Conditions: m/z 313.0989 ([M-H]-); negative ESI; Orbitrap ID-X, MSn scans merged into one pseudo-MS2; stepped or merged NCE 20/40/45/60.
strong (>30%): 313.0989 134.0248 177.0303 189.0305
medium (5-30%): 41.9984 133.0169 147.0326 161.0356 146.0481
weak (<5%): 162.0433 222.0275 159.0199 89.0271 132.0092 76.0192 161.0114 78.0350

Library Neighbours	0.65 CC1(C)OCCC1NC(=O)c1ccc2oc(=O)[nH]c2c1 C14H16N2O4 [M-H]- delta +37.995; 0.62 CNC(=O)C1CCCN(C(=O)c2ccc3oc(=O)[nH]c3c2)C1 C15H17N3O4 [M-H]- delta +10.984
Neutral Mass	314.1067
Candidate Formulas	C17H15FN2O3 (-1.6 ppm), C11H16FN6O2P (+1.7 ppm), C12H24ClFN2S2 (+2.6 ppm), C12H24ClO5P (+3.8 ppm), C10H20F2N4OS2 (+4.8 ppm); 30 CHNOPSFCl formulas within 5 ppm
Formula	C17H15FN2O3
Fragments	189.0305 C9H5N2O3-, 177.0303 C8H5N2O3-, 134.0248 C7H4NO2-
Diagnostic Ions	41.9984 = cyanate
Smiles	CC(CNC(=O)c1cccc2[nH]c(=O)oc12)c1cccc(F)c1
